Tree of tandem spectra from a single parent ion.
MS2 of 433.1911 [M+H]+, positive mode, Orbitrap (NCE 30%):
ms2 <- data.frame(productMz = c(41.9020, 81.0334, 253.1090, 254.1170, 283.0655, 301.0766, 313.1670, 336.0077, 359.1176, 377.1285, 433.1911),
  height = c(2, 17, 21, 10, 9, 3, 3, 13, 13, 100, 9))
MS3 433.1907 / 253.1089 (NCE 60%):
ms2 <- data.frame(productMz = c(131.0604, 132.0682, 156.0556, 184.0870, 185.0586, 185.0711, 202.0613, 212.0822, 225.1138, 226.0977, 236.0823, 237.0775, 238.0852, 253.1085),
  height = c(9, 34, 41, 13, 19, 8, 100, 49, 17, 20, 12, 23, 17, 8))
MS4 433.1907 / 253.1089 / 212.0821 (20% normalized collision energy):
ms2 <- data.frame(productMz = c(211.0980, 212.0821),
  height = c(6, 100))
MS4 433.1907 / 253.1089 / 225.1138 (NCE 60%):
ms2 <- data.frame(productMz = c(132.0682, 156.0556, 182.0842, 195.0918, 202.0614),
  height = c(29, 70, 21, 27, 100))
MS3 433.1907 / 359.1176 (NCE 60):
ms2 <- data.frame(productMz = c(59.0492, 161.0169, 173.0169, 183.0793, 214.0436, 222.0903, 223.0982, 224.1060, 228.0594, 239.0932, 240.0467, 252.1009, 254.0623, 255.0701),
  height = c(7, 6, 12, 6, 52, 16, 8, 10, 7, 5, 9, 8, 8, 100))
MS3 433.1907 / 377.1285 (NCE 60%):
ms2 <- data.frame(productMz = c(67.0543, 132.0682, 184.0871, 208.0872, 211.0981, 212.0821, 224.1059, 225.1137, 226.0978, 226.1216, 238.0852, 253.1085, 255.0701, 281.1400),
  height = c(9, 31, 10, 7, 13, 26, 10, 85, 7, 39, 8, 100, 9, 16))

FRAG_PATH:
C21H29N4O4S+, minus C7H16O3S gives C14H13N4O+, minus C2H3N gives C12H10N3O+
C21H29N4O4S+, minus C7H16O3S gives C14H13N4O+, minus CO gives C13H13N4+
C21H29N4O4S+, minus C4H10O gives C17H19N4O3S+
C21H29N4O4S+, minus C4H8 gives C17H21N4O4S+
Which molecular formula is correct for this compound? C21H28N4O4S. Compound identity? RIP2 kinase inhibitor 2. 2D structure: COCCOc1cc2nccc(Nc3n[nH]c(C)c3C)c2cc1S(=O)(=O)C(C)(C)C.
